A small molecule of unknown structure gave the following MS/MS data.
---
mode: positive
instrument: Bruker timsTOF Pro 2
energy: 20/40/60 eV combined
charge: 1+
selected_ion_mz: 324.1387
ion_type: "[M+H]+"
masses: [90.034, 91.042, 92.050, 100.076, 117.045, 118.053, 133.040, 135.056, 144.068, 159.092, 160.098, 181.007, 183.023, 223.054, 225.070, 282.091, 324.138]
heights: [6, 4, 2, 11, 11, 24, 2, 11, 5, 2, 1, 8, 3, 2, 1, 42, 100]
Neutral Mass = 323.1304
Precursor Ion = C15H22N3O3S+
Fragments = 282.091 C12H16N3O3S+; 118.053 C7H6N2+; 100.076 C5H10NO+
Neutral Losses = C3H6 (propene) to 282.091
Formula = C15H21N3O3S
Rdbe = 7
Groups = sulfonamide, benzene ring, morpholine, pyrazole
Smiles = c12ccc(S(=O)(=O)N3CCOCC3C)cc1cnn2C(C)C
